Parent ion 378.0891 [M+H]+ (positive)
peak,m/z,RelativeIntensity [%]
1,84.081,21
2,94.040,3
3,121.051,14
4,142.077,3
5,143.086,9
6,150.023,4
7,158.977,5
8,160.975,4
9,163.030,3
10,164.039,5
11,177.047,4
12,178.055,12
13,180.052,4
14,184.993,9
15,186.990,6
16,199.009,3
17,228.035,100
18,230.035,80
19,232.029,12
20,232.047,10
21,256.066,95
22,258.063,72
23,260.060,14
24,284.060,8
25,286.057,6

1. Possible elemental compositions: C20H12FN3O4 (+1.7 ppm), C17H17Cl2N5O (+2.1 ppm), C18H9F2N7O (-4.9 ppm); 143 CHNOPSFCl formulas within 10 ppm
2. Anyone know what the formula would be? C17H17Cl2N5O
3. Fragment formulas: 256.066 C13H16Cl2N+, 228.035 C11H12Cl2N+, 178.055 C11H11Cl+, 121.051 C5H5N4+, 84.081 C5H10N+
4. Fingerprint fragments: 84.081 = tetrahydropyridinium (piperidine type)
5. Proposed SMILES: c1ccc(Cl)c(C2CCN(C(=O)C(C)n3cnc(C#N)n3)CC2)c1Cl
6. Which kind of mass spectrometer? Bruker timsTOF Pro 2
7. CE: 40 eV
8. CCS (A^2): 192.1
